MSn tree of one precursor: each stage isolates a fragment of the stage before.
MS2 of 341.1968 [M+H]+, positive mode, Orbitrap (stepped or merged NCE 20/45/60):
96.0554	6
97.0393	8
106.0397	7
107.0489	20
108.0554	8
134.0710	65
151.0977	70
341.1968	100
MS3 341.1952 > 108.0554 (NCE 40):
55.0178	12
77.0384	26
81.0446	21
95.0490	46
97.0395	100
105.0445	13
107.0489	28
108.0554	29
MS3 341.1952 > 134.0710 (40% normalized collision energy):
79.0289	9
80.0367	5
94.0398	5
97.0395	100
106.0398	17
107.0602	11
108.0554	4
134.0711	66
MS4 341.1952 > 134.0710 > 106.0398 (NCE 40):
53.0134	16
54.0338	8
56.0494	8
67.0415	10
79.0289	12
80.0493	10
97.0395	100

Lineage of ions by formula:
C19H25N4O2+ -(C14H19NO2)-> C5H6N3+
C19H25N4O2+ -(C12H17NO2)-> C7H8N3+ -(C2H4)-> C5H4N3+
{"formula": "C19H24N4O2", "smiles": "CCCOc1ccc(CCC(=O)N2CC(Nc3ncccn3)C2)cc1"}
